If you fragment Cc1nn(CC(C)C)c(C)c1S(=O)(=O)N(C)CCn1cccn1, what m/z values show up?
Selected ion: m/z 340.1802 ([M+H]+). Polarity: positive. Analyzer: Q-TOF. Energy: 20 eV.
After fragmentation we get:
215.086,1.00(C9H15N2O2S+) 340.181,0.99(C15H26N5O2S+) 272.143,0.29(C12H22N3O2S+) 188.050,0.22 124.087,0.04(C6H10N3+)
Ion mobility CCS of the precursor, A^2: 179.6
